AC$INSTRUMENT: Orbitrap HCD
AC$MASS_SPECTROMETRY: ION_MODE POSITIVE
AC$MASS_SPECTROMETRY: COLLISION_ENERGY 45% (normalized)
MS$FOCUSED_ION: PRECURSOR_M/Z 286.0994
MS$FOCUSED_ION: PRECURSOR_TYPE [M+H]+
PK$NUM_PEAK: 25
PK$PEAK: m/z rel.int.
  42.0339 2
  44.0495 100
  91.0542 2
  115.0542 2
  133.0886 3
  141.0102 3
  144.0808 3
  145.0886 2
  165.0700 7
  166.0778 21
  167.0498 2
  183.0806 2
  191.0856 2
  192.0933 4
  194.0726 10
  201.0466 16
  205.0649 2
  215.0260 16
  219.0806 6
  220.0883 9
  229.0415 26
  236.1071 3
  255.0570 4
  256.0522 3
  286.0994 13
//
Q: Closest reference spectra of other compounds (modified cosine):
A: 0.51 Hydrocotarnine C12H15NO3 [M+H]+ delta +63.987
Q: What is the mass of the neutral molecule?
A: 285.0920
Q: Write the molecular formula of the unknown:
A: C17H16ClNO
Q: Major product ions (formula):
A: 229.0415 C14H10ClO+; 166.0778 C13H10+; 44.0495 C2H6N+
Q: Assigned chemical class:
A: Benzoxepines / Dibenzoxepines
Q: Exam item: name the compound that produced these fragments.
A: Asenapine
Q: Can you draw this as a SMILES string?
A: CN1CC2c3ccccc3Oc3ccc(Cl)cc3C2C1
